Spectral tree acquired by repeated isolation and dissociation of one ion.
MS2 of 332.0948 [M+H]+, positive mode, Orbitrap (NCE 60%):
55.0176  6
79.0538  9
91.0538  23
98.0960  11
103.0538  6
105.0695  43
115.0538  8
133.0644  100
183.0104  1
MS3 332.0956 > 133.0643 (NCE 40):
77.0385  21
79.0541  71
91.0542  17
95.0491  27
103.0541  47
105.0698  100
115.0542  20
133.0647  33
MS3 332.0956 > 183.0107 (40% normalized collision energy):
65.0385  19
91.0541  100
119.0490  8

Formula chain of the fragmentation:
C17H18NO4S+ -(C8H9NO3S)-> C9H9O+
C17H18NO4S+ -(C9H11NO)-> C8H7O3S+
formula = C17H17NO4S
smiles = O=C(CC1OCCc2ccccc21)NS(=O)(=O)c1ccccc1
